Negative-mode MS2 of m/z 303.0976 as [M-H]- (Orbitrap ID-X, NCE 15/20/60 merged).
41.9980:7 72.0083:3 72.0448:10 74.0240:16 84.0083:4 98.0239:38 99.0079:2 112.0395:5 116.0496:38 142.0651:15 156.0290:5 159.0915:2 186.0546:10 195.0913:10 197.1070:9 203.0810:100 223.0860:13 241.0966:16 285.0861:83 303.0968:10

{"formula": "C15H16N2O5", "neutral_losses": "H2O (water) to 285.0861", "diagnostic_ions": "74.0240 = glycinate", "class": "Carboxylic acids and derivatives / Amino acids, peptides, and analogues", "np_class": "Amino acids and Peptides / Small peptides", "name": "N-(3-carboxypropanoyl)tryptophan", "smiles": "O=C(O)CCC(=O)NC(Cc1c[nH]c2ccccc12)C(=O)O", "reported_from": "Glycine max"}
